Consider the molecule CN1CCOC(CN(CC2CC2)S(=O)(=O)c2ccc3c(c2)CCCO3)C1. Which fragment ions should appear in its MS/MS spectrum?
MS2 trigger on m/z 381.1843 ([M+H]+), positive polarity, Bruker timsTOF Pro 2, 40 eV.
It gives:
197.028 100 C9H9O3S+
133.066 61 C9H9O+
149.061 36
327.139 29 C15H23N2O4S+
161.072 21
100.076 20 C5H10NO+
105.070 12 C8H9+
114.092 12 C6H12NO+
193.065 11
284.097 11 C13H18NO4S+
112.076 8 C6H10NO+
381.185 7 C19H29N2O4S+
241.054 6
96.081 4 C6H10N+
298.111 4 C14H20NO4S+
84.081 4 C5H10N+
82.066 4 C5H8N+
102.092 4 C5H12NO+
181.033 3 C9H9O2S+
168.140 3 C10H18NO+
